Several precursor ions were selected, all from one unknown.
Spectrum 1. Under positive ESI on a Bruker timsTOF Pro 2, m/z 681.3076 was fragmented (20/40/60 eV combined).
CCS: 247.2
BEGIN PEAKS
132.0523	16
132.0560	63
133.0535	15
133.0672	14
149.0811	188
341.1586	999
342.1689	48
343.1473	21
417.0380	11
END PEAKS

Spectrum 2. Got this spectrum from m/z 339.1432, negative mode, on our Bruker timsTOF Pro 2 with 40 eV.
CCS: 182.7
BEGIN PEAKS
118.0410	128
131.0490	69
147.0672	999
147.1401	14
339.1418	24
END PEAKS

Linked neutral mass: 340.1502 from 681.3076 as [2M+H]+; 340.1505 from 339.1432 as [M-H]-
MolecularFormula: C16H19F3N4O
For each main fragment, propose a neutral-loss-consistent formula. from the [M-H]- precursor, 147.0672 C7H7N4-, 118.0410 C6H4N3-
Assigned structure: O=C(CC1CCC(C(F)(F)F)CC1)NCc1nc2cccnc2[nH]1
